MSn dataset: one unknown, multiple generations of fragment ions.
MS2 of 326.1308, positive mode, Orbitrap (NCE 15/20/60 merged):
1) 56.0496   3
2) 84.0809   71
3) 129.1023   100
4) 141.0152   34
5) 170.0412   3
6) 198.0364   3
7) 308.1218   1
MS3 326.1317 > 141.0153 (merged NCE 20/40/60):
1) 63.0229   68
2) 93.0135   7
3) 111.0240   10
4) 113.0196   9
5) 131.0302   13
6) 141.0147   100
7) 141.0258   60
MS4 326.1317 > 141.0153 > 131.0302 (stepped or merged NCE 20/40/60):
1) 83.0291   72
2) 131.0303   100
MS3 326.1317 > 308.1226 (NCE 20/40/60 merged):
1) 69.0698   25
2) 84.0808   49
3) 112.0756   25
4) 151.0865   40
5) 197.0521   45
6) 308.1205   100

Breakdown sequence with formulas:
C15H18F2N3O3+ -(C8H15N3O2)-> C7H3F2O+
C15H18F2N3O3+ -(H2O)-> C15H16F2N3O2+
1. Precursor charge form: [M+H]+
2. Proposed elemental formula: C15H17F2N3O3
3. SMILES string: O=C(CNC(=O)c1ccc(F)c(F)c1)NC1CCCCNC1=O
